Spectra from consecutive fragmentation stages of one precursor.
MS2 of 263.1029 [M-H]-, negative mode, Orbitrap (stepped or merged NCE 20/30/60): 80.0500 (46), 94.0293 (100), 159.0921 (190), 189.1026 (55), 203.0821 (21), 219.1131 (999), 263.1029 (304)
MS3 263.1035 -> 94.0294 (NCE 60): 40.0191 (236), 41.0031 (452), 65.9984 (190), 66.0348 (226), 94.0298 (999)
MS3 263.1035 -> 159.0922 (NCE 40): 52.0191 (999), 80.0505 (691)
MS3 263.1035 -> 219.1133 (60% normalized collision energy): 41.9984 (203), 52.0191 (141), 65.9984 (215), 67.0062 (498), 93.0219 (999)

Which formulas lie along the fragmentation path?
C13H15N2O4- -(C8H11NO3)-> C5H4NO-
C13H15N2O4- -(C3H4O4)-> C10H11N2-
C13H15N2O4- -(CO2)-> C12H15N2O2-
FORMULA	C13H16N2O4
SMILES	COc1ccnc(C(=O)NC(CC2CC2)C(=O)O)c1
